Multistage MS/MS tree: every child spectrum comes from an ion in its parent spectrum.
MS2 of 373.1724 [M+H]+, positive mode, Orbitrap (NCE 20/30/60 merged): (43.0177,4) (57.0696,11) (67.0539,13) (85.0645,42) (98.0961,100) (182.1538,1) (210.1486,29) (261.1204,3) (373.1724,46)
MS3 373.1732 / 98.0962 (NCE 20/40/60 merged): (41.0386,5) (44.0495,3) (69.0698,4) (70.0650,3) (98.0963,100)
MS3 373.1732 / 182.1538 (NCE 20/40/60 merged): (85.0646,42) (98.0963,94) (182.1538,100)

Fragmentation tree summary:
C18H24F3N2O3+, minus C12H12F3NO3 gives C6H12N+
C18H24F3N2O3+, minus C7H4F3NO2 gives C11H20NO+
1. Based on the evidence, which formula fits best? C18H23F3N2O3
2. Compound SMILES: O=C(C1CCCCO1)N1CCC(COc2cccc(C(F)(F)F)n2)CC1
